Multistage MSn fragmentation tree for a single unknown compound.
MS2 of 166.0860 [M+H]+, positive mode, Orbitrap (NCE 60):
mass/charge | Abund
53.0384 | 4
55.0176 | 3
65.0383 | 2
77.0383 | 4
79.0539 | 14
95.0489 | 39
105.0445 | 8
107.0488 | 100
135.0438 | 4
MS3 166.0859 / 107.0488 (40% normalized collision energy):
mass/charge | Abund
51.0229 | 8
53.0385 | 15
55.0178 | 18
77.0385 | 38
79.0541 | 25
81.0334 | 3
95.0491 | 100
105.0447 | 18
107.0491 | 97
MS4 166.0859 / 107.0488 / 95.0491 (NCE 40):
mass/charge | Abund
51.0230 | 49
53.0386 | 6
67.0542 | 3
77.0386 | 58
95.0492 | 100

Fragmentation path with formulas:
C9H12NO2+, minus C2H5NO gives C7H7O+, minus C gives C6H7O+
- Anyone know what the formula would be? C9H11NO2
- Structure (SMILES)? OC(=O)c1ccc(CNC)cc1
